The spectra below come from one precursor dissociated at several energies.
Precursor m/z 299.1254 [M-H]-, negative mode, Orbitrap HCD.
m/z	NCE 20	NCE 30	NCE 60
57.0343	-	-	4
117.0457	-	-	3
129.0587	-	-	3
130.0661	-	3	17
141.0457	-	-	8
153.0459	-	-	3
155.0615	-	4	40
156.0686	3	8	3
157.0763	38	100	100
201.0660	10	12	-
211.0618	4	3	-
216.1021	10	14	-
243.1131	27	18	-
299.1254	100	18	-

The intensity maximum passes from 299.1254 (C14H15N6O2-) at low energy to 157.0763 (C10H9N2-) at high energy.
Question: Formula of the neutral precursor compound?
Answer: C14H16N6O2
Question: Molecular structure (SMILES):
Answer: C1(C)=C(C(=O)OC(C)C)C(c2cccnc2)n2nnnc2N1
